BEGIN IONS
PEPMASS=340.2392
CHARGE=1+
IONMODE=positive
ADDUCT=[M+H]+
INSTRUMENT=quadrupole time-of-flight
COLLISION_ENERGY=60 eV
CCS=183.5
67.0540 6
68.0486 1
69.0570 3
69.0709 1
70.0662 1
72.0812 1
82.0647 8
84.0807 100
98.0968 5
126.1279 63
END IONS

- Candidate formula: C21H29N3O
- What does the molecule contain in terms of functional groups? amide; tertiary amine; benzene ring; piperidine
- Suggested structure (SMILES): CC(C)N1CCC(N(C)CC(=O)Nc2cccc3ccccc23)CC1
- Exam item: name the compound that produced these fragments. 2-{methyl[1-(propan-2-yl)piperidin-4-yl]amino}-N-(naphthalen-1-yl)acetamide
